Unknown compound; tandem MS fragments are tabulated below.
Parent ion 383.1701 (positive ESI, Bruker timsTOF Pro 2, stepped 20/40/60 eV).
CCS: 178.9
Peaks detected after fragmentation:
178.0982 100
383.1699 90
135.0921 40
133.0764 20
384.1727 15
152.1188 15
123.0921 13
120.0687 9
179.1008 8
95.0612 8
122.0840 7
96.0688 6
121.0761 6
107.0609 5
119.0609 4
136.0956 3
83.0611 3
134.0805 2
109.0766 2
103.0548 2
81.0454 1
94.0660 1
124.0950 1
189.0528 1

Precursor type [M+H]+; M(neutral) = 383.1701 - 1.0073 = 382.1628 Da.
Tolerance 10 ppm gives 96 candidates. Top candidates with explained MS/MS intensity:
C15H22F4N4O3 +0.1 ppm, 94%
C18H21F3N4O2 +3.0 ppm, 94%
C20H22N4O4 -3.4 ppm, 94%
C16H18N10O2 +3.7 ppm, 94%
Explained-intensity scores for C18H21F3N4O2 and C20H22N4O4 are indistinguishable; the molecular formula is C18H21F3N4O2 (+3.0 ppm, RDBE 9).
Observed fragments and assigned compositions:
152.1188 C8H14N3+, loss of C10H8F3NO2
135.0921 C8H11N2+, loss of C10H11F3N2O2
133.0764 C8H9N2+, loss of C10H13F3N2O2
123.0921 C7H11N2+, loss of C11H11F3N2O2
120.0687 C7H8N2+, loss of C11H14F3N2O2
Annotation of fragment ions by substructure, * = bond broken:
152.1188 *N1CCC(c2nccn2C)C1
135.0921 *CCC(C*)c1nccn1C
133.0764 *CCC(C*)c1nccn1C
Everything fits 3-(1-methyl-1H-imidazol-2-yl)-N-{2-[2-(trifluoromethoxy)phenyl]ethyl}pyrrolidine-1-carboxamide, C18H21F3N4O2, SMILES Cn1ccnc1C1CCN(C(=O)NCCc2ccccc2OC(F)(F)F)C1.
